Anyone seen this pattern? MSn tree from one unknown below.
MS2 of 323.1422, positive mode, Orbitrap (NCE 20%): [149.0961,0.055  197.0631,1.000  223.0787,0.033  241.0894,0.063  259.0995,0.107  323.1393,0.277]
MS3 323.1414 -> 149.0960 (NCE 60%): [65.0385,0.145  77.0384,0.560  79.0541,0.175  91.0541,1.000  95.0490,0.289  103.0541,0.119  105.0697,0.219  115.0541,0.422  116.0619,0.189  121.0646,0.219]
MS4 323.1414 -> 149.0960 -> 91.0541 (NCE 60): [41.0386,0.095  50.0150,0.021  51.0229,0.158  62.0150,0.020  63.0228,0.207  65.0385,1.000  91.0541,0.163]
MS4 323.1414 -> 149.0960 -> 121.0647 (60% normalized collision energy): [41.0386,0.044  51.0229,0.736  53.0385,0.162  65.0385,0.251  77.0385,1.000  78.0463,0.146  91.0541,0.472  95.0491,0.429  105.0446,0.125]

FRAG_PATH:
C16H23N2O3S+ -(C6H10N2O2S)-> C10H13O+ -(C3H6O)-> C7H7+
C16H23N2O3S+ -(C6H10N2O2S)-> C10H13O+ -(C2H4)-> C8H9O+
Q: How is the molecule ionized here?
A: [M+H]+
Q: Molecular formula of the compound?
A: C16H22N2O3S
Q: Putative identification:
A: 1-(5-tert-butyl-2-ethoxyphenyl)sulfonyl-3-methylpyrazole
Q: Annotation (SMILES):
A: CCOc1ccc(C(C)(C)C)cc1S(=O)(=O)n1ccc(C)n1
